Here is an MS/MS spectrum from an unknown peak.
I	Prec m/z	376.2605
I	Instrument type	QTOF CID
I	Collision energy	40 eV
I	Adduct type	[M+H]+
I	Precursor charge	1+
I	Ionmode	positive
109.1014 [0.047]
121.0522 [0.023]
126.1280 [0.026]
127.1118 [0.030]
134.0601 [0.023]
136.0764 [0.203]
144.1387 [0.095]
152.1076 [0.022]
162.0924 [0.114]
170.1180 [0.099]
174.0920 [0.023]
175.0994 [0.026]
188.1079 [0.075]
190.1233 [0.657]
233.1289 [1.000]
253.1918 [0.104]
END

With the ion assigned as [M+H]+, the free molecule has mass 376.2605 - 1.0073 = 375.2532.
Candidates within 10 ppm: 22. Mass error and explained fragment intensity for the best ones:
C14H33N9OS +0.9 ppm, 64%
C21H33N3O3 +2.7 ppm, 100%
C16H34ClN7O +5.0 ppm, 53%
C26H33NO -8.0 ppm, 53%
C17H29N9O +9.9 ppm, 96%
Formula C21H33N3O3 matches the most product ion signal (+2.7 ppm, 7 rings plus double bonds).
Candidate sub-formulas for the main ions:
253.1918 C14H25N2O2+, loss of C7H9NO
233.1289 C13H17N2O2+, loss of C8H17NO
190.1233 C12H16NO+, loss of C9H18N2O2
188.1079 C12H14NO+, loss of C9H20N2O2
170.1180 C9H16NO2+, loss of C12H18N2O
162.0924 C10H12NO+, loss of C11H22N2O2
144.1387 C8H18NO+, loss of C13H16N2O2
136.0764 C8H10NO+, loss of C13H24N2O2
109.1014 C8H13+, loss of C13H21N3O3
Putative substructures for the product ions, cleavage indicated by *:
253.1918 *CCC(CC*)NC(=O)N1CCC(CO)(CCC)C1
233.1289 *C(=O)NC1CCN(c2ccccc2OC)CC1
190.1233 *C1CCN(c2ccccc2OC)CC1
188.1079 *C1CCN(c2ccccc2OC)CC1
Structure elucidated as CCCC1(CO)CCN(C(=O)NC2CCN(c3ccccc3OC)CC2)C1; its formula is C21H33N3O3.
